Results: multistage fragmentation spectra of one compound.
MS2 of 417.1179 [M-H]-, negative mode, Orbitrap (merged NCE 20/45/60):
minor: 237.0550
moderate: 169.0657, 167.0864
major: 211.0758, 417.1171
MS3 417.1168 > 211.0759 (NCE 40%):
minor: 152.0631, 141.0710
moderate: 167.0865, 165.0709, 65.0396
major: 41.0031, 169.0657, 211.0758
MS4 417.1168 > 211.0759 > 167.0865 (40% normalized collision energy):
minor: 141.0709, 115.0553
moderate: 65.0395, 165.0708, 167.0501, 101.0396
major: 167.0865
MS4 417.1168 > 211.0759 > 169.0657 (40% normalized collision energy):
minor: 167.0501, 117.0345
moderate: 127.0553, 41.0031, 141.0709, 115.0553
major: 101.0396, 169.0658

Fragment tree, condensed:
C21H21O9- -(C7H10O7)-> C14H11O2- -(CO2)-> C13H11-
C21H21O9- -(C7H10O7)-> C14H11O2- -(C2H2O)-> C12H9O-
formula: C21H22O9
class: Stilbenes
smiles: O=C(OC1OC(CO)C(O)C(O)C1O)c1c(O)cc(O)cc1C=Cc1ccccc1
name: [3,4,5-trihydroxy-6-(hydroxymethyl)oxan-2-yl] 2,4-dihydroxy-6-[(E)-2-phenylethenyl]benzoate
